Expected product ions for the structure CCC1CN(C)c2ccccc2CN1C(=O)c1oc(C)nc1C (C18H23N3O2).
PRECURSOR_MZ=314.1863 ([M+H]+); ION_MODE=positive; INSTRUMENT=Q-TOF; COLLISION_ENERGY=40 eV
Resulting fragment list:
195.113:41 175.126:24 174.128:55 159.105:38 158.097:35 146.095:41 145.089:66 144.081:44 132.081:22 124.040:96 120.081:23 96.045:100
Ion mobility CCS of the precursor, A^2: 173.0
